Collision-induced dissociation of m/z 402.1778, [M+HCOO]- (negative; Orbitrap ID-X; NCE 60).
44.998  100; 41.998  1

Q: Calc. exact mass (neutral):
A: 357.1801
Q: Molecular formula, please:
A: C18H23N5O3
Q: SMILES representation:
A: Cc1noc(C2CCN(C(=O)C(Cc3ccccc3)NC(N)=O)CC2)n1
